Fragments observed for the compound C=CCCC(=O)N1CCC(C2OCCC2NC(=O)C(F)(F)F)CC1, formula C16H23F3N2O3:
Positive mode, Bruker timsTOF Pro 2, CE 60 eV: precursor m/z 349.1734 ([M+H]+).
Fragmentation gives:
77.0389 17
79.0547 27
81.0704 19
82.0656 23
91.0549 44
93.0708 12
107.0860 13
108.0815 17
110.0972 99
126.0168 25
136.0373 9
140.0324 100
152.0325 34
164.0323 42
182.0431 18
267.1329 14
Collision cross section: 173.7
